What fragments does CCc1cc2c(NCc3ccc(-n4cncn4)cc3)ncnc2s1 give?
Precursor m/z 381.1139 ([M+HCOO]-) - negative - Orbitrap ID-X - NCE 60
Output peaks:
strong (>30%): 44.9977 68.0248 117.0452 144.0560 150.0246 163.0326
medium (5-30%): 136.0216 176.0277
